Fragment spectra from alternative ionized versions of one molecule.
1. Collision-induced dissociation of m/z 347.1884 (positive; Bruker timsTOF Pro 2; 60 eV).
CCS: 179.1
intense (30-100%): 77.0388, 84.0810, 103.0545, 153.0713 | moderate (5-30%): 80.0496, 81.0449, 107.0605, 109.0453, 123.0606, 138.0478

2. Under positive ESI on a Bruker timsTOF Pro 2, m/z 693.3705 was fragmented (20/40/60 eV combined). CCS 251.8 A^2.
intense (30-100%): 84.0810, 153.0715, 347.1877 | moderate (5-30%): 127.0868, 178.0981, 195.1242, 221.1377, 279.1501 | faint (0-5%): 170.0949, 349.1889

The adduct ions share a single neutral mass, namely 346.1811 from 347.1884 as [M+H]+, 346.1816 from 693.3705 as [2M+H]+.
Assigned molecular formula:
C18H23FN4O2
Label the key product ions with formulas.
from the [M+H]+ precursor, 153.0713 C9H10FO+; 103.0545 C8H7+; 84.0810 C5H10N+; 81.0449 C4H5N2+; 77.0388 C6H5+
State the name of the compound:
N-[1-(2-fluoro-6-methoxyphenyl)ethyl]-2-(1H-pyrazol-4-yl)piperidine-1-carboxamide
Top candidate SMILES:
COc1cccc(F)c1C(C)NC(=O)N1CCCCC1c1cn[nH]c1
